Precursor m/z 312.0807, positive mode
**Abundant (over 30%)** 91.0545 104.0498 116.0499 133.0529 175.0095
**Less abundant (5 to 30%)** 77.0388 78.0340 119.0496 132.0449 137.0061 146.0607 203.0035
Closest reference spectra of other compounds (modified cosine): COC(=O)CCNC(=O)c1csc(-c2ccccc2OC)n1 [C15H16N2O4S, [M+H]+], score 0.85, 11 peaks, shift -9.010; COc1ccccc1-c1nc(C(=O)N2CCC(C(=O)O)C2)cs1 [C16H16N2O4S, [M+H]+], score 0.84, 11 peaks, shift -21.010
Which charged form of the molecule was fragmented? [M+H]+
Which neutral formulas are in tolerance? C16H13N3O2S (+1.9 ppm), C14H18NO3PS (-3.5 ppm), C8H12ClF2N7O2 (+8.1 ppm); 60 CHNOPSFCl formulas within 10 ppm
MolecularFormula: C16H13N3O2S
Key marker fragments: 77.0388 = phenyl
Detected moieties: amide, methoxy, benzene ring, pyridine, thiazole
What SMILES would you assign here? COc1ccccc1-c1nc(C(=O)Nc2ccccn2)cs1
Library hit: 2-(2-methoxyphenyl)-N-(pyridin-2-yl)-1,3-thiazole-4-carboxamide
Which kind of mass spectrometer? Bruker timsTOF Pro 2
Energy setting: 60 eV
Collision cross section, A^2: 171.8
